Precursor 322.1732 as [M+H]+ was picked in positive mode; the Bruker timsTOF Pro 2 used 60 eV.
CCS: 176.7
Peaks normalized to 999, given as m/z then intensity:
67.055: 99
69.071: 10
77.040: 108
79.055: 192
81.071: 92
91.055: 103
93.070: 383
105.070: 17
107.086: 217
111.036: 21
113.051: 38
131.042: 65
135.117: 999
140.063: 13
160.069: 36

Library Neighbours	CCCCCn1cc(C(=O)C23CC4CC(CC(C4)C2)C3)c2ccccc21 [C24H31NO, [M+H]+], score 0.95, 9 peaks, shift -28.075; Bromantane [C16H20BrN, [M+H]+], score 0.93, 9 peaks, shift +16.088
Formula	C17H21F2N3O
Fragments	135.117 C10H15+; 131.042 C5H5F2N2+; 107.086 C8H11+; 93.070 C7H9+; 81.071 C6H9+
Smiles	O=C(NCc1nccc(C(F)F)n1)C1C2CC3CC(C2)CC1C3
